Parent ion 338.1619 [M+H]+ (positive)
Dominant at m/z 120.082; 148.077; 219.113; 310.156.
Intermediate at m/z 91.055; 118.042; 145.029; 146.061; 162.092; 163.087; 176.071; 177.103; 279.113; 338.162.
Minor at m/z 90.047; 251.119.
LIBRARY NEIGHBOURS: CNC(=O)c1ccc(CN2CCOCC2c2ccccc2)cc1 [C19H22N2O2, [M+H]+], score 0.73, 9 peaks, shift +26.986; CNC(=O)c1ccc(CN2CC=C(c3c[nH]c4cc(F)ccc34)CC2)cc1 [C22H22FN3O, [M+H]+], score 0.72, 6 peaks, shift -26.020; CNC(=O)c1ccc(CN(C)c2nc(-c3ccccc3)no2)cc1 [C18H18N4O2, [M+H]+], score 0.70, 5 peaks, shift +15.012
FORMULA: C18H19N5O2
FRAGMENTS: 219.113 C12H15N2O2+, 177.103 C10H13N2O+, 176.071 C10H10NO2+, 148.077 C9H10NO+, 146.061 C9H8NO+, 120.082 C8H10N+, 118.042 C6H4N3+, 91.055 C7H7+
DIAGNOSTIC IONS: 91.055 = benzyl/tropylium
SMILES: CNC(=O)c1ccc(CN(C)C(=O)Cn2nnc3ccccc32)cc1
INSTRUMENT: Bruker timsTOF Pro 2
COLLISION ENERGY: stepped 20/40/60 eV
CCS: 171.5
